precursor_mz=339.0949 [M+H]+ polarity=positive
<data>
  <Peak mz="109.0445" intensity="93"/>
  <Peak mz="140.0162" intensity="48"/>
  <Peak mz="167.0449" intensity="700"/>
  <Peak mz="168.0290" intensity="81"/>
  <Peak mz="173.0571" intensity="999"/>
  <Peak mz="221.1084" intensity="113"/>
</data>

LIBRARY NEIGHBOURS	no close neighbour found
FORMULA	C16H13F3N2O3
SMILES	O=C(O)c1ccc(C(=O)NC(CC(F)(F)F)c2ccccc2)nc1
INSTRUMENT	Orbitrap ID-X
COLLISION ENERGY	20% (normalized)
